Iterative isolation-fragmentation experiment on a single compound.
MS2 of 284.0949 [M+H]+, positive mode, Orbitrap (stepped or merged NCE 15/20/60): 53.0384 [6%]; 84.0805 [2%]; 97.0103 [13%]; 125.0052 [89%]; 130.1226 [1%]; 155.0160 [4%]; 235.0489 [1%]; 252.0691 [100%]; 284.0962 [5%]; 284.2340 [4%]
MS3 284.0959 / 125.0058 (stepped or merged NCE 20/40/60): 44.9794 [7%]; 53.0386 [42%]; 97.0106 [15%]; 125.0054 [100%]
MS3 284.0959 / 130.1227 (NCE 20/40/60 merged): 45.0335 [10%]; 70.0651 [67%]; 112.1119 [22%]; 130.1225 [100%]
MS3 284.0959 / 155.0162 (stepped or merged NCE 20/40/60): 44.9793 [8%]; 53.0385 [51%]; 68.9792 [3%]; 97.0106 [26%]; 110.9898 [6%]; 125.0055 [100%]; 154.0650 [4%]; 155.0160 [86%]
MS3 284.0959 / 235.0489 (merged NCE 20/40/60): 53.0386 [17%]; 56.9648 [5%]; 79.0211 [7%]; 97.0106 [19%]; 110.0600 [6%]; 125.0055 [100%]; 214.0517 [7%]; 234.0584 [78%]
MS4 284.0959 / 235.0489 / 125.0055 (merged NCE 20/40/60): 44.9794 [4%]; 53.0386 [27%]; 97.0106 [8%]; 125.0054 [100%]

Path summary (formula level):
C13H18NO4S+, minus C7H13NO3 gives C6H5OS+
C13H18NO4S+, minus C6H11NO2 gives C7H7O2S+
- Deduce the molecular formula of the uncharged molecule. C13H17NO4S
- SMILES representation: COCc1ccsc1C(=O)N1CCCC(C(=O)O)C1
